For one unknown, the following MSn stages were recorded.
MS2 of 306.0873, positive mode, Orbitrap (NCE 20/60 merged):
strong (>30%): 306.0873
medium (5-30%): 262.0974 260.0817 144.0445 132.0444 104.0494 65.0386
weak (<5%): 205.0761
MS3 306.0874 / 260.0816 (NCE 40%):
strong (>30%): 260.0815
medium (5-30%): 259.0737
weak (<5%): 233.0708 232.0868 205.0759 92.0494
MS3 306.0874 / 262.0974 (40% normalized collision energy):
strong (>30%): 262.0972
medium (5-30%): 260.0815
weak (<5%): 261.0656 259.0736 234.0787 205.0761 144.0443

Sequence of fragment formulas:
C17H12N3O3+, minus CH2O2 gives C16H10N3O+
C17H12N3O3+, minus CO2 gives C16H12N3O+
What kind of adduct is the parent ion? [M+H]+
Which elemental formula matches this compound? C17H11N3O3
What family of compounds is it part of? Benzene and substituted derivatives / Benzoic acids and derivatives
Inferred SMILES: O=C(O)c1cccc(Nc2ncnc3c2oc2ccccc23)c1
